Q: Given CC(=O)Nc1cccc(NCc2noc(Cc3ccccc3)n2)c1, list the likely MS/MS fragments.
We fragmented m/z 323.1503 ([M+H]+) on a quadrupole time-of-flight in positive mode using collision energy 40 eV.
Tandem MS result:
 Peak m/z       int
 163.0980       100
 160.0874        86
 146.0720        54
  91.0550        54
 134.0717        46
 187.0996        40
 164.0836        12
 188.0810         5
 121.0779         3
 164.0932         3
 170.0705         3
 119.0624         3
 136.0889         3
 119.0861         3
 147.0681         2
 162.0906         2
 205.1095         2
 147.0848         2
 176.0846         2
CCS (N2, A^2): 177.6
